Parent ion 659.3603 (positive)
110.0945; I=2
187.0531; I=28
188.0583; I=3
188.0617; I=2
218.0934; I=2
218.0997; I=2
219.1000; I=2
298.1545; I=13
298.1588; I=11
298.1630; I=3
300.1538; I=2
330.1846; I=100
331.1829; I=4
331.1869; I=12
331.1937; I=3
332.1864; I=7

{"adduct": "[2M+H]+", "neutral_mass": "329.1773", "formula": "C15H27N3O3S", "smiles": "CCn1nc(C)c(S(=O)(=O)N(C)C2CCC(OC)CC2)c1C", "instrument": "Bruker timsTOF Pro 2", "collision_energy": "40 eV", "ccs": "262.5"}
